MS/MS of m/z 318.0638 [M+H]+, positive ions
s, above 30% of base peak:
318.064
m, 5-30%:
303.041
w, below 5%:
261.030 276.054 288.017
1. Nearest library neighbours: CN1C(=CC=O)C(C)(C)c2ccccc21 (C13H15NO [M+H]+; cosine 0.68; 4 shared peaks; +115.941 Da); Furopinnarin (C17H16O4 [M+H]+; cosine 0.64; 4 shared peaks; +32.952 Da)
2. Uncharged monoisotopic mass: 317.0567
3. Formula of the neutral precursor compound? C15H12ClN3O3
4. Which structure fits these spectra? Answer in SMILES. C(C)(=O)Nc1cc(-c2nc3ncccc3o2)cc(Cl)c1OC
5. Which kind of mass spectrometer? Orbitrap ID-X
6. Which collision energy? NCE 20
